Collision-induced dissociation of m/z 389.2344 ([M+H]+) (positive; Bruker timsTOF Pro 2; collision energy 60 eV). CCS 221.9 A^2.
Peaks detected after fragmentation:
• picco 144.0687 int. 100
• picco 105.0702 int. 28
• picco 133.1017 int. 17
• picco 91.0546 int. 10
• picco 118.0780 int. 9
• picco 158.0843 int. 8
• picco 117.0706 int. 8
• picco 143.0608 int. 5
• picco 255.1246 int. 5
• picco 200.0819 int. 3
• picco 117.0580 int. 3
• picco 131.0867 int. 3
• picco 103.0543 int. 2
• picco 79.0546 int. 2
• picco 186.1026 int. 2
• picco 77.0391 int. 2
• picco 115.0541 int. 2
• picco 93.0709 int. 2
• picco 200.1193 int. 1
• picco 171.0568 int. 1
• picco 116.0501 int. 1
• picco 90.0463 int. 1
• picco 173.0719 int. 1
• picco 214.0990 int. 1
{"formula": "C24H28N4O", "smiles": "CC(C)c1ccc(CN2CCN(C(=O)c3ccc(-n4ccnc4)cc3)CC2)cc1"}
